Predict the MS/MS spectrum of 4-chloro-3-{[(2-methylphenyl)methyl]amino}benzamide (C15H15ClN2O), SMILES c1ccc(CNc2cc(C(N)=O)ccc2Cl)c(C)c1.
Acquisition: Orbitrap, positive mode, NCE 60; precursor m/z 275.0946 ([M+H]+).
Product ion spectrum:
77.0388 = 2.2 C6H5+ / 79.0544 = 18.1 C6H7+ / 95.0495 = 11.3 / 103.0546 = 10.8 C8H7+ / 105.0702 = 100.0 C8H9+ / 140.0268 = 2.6 C7H7ClN+
